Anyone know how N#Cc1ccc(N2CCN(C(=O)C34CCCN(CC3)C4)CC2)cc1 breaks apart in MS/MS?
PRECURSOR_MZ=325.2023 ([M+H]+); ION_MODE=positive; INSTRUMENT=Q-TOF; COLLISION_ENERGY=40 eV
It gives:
325.2019 | 198; 200.1184 | 1000; 185.0953 | 109; 157.0761 | 375; 129.0445 | 50; 110.0966 | 86; 70.0651 | 141
CCS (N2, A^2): 190.3
